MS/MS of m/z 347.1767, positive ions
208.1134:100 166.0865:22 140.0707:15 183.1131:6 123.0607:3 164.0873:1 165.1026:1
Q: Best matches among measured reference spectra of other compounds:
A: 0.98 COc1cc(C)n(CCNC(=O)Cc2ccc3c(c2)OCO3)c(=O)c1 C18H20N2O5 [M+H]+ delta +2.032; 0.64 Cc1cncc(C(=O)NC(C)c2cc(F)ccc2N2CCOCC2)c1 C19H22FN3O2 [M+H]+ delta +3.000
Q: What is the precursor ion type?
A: [M+H]+
Q: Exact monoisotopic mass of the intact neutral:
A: 346.1693
Q: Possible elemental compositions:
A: C19H23FN2O3 (+0.4 ppm), C12H29ClFN4O2P (-1.9 ppm), C16H24F2N2O4 (-2.9 ppm), C22H22N2O2 (+3.7 ppm); 28 CHNOPSFCl formulas within 5 ppm
Q: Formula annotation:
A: C19H23FN2O3
Q: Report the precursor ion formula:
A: C19H24FN2O3+
Q: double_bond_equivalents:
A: 9
Q: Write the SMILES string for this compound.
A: COc1cc(C)n(CCNC(=O)CCc2ccc(F)c(C)c2)c(=O)c1
Q: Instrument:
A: Orbitrap ID-X
Q: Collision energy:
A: 30% (normalized)
